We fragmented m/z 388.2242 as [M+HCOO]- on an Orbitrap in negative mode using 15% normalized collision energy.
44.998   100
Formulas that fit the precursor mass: C20H29N3O2 (+0.1 ppm), C10H27F2N9O2 (+1.2 ppm), C15H29F4N3O (+3.9 ppm), C13H26FN9O (+4.6 ppm); 12 CHNOPSFCl formulas within 5 ppm
Anyone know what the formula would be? C20H29N3O2
Formula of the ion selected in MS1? C21H30N3O4-
Canonical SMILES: O=C(NCCC(=O)N1CCCCC1)NCC1CCCc2ccccc21
